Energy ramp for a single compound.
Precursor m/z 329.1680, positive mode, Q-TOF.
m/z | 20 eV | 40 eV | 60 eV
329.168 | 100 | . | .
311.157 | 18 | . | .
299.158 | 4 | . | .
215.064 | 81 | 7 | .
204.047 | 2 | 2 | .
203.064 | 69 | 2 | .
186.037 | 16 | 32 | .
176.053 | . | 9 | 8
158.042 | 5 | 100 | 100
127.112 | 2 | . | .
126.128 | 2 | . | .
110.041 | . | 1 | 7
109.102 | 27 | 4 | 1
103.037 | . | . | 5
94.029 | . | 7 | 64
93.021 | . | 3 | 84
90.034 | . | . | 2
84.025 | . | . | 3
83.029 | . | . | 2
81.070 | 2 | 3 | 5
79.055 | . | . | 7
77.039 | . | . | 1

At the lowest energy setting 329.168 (C16H23F2N2O3+) is the base peak; at the highest, 158.042 (C7H6F2NO+) is.
ADDUCT: [M+H]+
FRAGMENTS: 311.157 C16H21F2N2O2+; 215.064 C9H9F2N2O2+; 203.064 C8H9F2N2O2+; 186.037 C8H6F2NO2+; 158.042 C7H6F2NO+; 109.102 C8H13+; 94.029 C5H4NO+; 93.021 C5H3NO+
FORMULA: C16H22F2N2O3
SMILES: CC1CC(CCNC(=O)c2cccc(OCC(F)F)n2)CCO1
